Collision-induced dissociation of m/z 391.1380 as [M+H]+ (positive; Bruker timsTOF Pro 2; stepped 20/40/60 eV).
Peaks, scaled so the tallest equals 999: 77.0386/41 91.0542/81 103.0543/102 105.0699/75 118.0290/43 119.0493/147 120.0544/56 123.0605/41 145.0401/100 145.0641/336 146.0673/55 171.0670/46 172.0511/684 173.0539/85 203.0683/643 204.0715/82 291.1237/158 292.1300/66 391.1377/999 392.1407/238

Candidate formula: C19H17F3N4O2. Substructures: amide; benzene ring; trifluoromethyl. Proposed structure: O=C(NCc1ccc(COCC(F)(F)F)cc1)c1ccc(-n2cncn2)cc1.
